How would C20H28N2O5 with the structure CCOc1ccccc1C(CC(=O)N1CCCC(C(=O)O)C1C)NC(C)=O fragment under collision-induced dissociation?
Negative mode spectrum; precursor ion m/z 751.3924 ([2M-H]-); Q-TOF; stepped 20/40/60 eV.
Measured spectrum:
Peak m/z: 140.108, 142.087, 244.134, 272.165, 303.172, 331.202, 375.192
Rel. Int.: 3, 12, 4, 3, 4, 7, 100
annotation: C8H14NO-, C7H12NO2-, C15H18NO2-, C17H22NO2-, C17H23N2O3-, C19H27N2O3-, C20H27N2O5-
CCS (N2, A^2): 276.1
